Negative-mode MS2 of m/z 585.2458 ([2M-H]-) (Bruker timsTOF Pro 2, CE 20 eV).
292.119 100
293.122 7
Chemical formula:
C15H19NO5
Which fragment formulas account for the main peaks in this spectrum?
292.119 C15H18NO5-
